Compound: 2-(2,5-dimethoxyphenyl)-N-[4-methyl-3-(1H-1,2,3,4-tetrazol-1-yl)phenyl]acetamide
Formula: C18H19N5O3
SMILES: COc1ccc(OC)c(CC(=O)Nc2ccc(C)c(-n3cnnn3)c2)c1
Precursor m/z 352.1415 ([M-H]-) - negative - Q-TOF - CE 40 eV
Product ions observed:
mz 93.0347 intens 4 <C6H5O->, mz 104.0507 intens 3 <C7H6N->, mz 118.0532 intens 2, mz 121.0291 intens 89 <C7H5O2->, mz 131.0487 intens 6 <C9H7O->, mz 136.0526 intens 21, mz 144.0565 intens 6 <C8H6N3->, mz 145.0643 intens 16, mz 146.0722 intens 63, mz 147.0083 intens 6, mz 148.0160 intens 3, mz 158.0362 intens 48, mz 162.0316 intens 2, mz 172.0518 intens 100, mz 248.0826 intens 3, mz 276.0788 intens 3
Ion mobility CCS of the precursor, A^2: 188.9
